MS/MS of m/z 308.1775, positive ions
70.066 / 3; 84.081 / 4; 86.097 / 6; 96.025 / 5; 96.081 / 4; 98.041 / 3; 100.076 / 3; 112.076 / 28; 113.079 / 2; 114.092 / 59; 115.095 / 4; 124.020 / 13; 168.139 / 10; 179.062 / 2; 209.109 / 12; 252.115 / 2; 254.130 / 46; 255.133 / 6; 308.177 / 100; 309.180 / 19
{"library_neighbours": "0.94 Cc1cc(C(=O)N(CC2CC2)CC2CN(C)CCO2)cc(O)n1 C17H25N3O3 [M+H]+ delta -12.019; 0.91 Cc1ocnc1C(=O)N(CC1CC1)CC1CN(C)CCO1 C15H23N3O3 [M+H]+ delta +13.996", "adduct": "[M+H]+", "candidate_formulas": "C16H22FN3O2 (+2.0 ppm), C14H27FNO3P (-3.4 ppm), C19H21N3O (+5.7 ppm); 16 CHNOPSFCl formulas within 10 ppm", "formula": "C16H22FN3O2", "precursor_ion": "C16H23FN3O2+", "fragments": "254.130 C12H17FN3O2+; 209.109 C11H14FN2O+; 124.020 C6H3FNO+; 114.092 C6H12NO+; 112.076 C6H10NO+", "diagnostic_ions": "100.076 = methylene-morpholinium", "rdbe": "7", "groups": "amide; tertiary amine; pyridine; morpholine; aryl fluoride", "smiles": "c1cncc(F)c1C(=O)N(CC1CC1)CC1CN(C)CCO1", "name": "N-(cyclopropylmethyl)-3-fluoro-N-[(4-methylmorpholin-2-yl)methyl]pyridine-4-carboxamide", "instrument": "Bruker timsTOF Pro 2", "collision_energy": "stepped 20/40/60 eV", "ccs": "177.0"}
